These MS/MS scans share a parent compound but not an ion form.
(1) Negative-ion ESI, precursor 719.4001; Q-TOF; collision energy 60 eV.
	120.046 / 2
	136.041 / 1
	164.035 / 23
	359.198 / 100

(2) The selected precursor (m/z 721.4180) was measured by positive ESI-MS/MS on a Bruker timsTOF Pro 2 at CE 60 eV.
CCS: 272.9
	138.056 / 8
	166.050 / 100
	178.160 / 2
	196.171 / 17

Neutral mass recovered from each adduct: 360.2037 from 719.4001 as [2M-H]-, 360.2054 from 721.4180 as [2M+H]+.
Best-fit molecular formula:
C20H28N2O4
Fragment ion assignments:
from the [2M-H]- precursor, 359.198 C20H27N2O4-, 164.035 C8H6NO3-
In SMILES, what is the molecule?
Cc1cc(O)cc(=O)n1CC(=O)N1CC(C)(C)OC2(CC3CCC2C3)C1
